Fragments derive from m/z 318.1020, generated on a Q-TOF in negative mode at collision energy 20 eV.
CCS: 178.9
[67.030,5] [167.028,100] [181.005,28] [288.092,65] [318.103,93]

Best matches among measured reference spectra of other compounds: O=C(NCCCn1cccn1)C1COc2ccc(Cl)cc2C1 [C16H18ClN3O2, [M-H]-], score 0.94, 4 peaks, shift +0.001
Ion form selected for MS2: [M-H]-
Formula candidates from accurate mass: C13H21NO6S (+1.0 ppm), C16H18ClN3O2 (+1.6 ppm), C11H24ClFNO4P (-7.1 ppm); 54 CHNOPSFCl formulas within 10 ppm
Molecular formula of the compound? C16H18ClN3O2
Fragment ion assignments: 288.092 C15H15ClN3O-, 181.005 C9H6ClO2-, 167.028 C9H8ClO-, 67.030 C3H3N2-
Which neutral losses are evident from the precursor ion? CH2O (formaldehyde) to 288.092
Which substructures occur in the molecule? amide; benzene ring; imidazole; aryl chloride
Proposed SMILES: O=C(NCCCn1ccnc1)C1COc2ccc(Cl)cc2C1
